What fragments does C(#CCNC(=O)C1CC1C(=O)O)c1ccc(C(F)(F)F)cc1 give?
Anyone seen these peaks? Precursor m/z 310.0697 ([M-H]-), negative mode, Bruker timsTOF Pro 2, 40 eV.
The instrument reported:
<pre>
93.034 [8.8] = C6H5O-
94.029 [11.8] = C5H4NO-
107.038 [6.6] = C6H5NO-
145.027 [53.3] = C7H4F3-
151.056 [9.8]
159.043 [62.7]
163.037 [16.1] = C10H5F2-
169.028 [18.3]
171.045 [22.8]
171.061 [9.5]
185.023 [100.0]
191.069 [18.3]
199.035 [7.3]
211.072 [7.5]
219.062 [12.2] = C13H9F2O-
225.040 [7.9] = C11H6F3NO-
239.031 [6.8]
239.069 [8.6] = C13H10F3O-
246.074 [12.4] = C14H10F2NO-
266.079 [12.3] = C14H11F3NO-
</pre>
CCS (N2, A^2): 168.8
